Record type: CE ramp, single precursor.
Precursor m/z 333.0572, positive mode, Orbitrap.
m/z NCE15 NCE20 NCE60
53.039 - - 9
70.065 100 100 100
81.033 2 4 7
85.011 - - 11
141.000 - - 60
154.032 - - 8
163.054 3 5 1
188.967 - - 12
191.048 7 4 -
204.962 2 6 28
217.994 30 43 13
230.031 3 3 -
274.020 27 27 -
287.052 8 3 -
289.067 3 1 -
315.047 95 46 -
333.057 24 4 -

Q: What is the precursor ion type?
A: [M+H]+
Q: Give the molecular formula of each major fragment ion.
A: 315.047 C12H15N2O4S2+; 274.020 C10H12NO4S2+; 217.994 C7H8NO3S2+; 204.962 C6H5O4S2+; 188.967 C6H5O3S2+; 141.000 C6H5O2S+; 85.011 C4H5S+; 70.065 C4H8N+
Q: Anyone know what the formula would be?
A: C12H16N2O5S2
Q: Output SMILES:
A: s1cc(C)c(S(=O)(=O)N2CCCC2C(=O)NC)c1C(=O)O
